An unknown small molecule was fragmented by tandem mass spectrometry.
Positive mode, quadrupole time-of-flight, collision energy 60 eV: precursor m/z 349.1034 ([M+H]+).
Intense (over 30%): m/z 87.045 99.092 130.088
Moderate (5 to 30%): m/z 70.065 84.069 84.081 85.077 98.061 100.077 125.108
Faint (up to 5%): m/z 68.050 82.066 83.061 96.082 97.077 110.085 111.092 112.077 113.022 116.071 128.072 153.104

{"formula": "C14H18F2N2O4S", "smiles": "O=C(O)CCCN1CCN(S(=O)(=O)c2cc(F)ccc2F)CC1"}
